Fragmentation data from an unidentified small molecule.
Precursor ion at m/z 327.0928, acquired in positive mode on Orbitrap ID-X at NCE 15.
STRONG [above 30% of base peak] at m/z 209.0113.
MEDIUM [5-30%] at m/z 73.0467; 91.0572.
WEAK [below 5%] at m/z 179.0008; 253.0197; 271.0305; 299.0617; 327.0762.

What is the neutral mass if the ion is [M+H]+? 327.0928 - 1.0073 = 326.0855 Da.
Elemental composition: C14H19ClN2O3Si, +0.5 ppm, RDBE 7.
What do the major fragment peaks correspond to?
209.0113 C9H6ClN2O2+, loss of C5H14OSi
179.0008 C8H4ClN2O+, loss of C6H16O2Si
73.0467 C3H9Si+, loss of C11H11ClN2O3
For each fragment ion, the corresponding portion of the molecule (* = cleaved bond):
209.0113 *Cn1ccc2c(Cl)c(C(=O)O)cnc21
73.0467 *[Si](C)(C)C
Pretty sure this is C[Si](C)(C)CCOCn1ccc2c(Cl)c(C(=O)O)cnc21 - formula checks out as C14H19ClN2O3Si.
A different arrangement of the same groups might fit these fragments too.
